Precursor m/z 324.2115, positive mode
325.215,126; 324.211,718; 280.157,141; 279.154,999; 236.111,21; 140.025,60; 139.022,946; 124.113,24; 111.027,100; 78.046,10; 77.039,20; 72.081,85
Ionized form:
[M+H]+
Computed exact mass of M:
323.2031
Which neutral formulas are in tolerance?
C16H34ClNOS (-2.3 ppm), C17H29N3OS (+3.4 ppm), C16H31ClFNO2 (+4.6 ppm), C14H25N7O2 (-8.5 ppm); 17 CHNOPSFCl formulas within 10 ppm
Which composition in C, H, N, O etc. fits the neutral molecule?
C17H29N3OS
Assigned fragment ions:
279.154 C15H23N2OS+; 139.022 C7H7OS+; 111.027 C6H7S+
Neutral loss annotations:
C2H7N (dimethylamine or ethylamine) to 279.154
SMILES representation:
c1c(C)sc(C)c1C(=O)NCC1CCN(CCN(C)C)CC1
Instrument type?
Bruker timsTOF Pro 2
Which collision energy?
stepped 20/40/60 eV
CCS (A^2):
180.4
